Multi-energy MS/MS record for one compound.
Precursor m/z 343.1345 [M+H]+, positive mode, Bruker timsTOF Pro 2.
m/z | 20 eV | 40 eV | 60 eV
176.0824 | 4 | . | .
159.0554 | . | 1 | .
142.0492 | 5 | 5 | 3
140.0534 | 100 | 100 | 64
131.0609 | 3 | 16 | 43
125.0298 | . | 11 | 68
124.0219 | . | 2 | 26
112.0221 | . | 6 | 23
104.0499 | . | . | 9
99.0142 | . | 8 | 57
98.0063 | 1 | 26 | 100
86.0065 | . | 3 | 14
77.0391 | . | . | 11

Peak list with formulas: 140.0534 C7H10NS+, 125.0298 C6H7NS+, 124.0219 C6H6NS+, 112.0221 C5H6NS+, 86.0065 C3H4NS+, 77.0391 C6H5+
What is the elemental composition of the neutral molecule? C16H18N6OS
SMILES: CCC(C)(NC(=O)Cc1ccc(-n2cnnn2)cc1)c1nccs1
Which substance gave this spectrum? 2-[4-(1H-1,2,3,4-tetrazol-1-yl)phenyl]-N-[2-(1,3-thiazol-2-yl)butan-2-yl]acetamide
